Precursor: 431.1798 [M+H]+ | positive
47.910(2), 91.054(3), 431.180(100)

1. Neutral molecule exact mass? 430.1729
2. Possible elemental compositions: C21H21F3N6O (-0.9 ppm), C18H28ClFN6OS (+1.7 ppm), C16H27FN8OS2 (-1.9 ppm), C20H28F2N2O4S (-2.9 ppm), C15H26ClF3N6O3 (+4.2 ppm); 87 CHNOPSFCl formulas within 5 ppm
3. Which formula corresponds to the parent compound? C21H21F3N6O
4. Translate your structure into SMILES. n1nc2ccc(N3CC4CN(C(=O)Cc5cccc(C(F)(F)F)c5)CC4C3)nn2c1C
5. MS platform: Orbitrap ID-X
6. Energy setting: NCE 20%
